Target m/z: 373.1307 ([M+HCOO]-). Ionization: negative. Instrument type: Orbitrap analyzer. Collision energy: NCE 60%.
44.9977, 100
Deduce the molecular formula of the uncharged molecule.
C20H16N4O
Identify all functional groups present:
amide, benzene ring, imidazole
Compound:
AZ32
2D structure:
c1(-c2cnc3cnc(-c4ccccc4)cn23)ccc(C(=O)NC)cc1
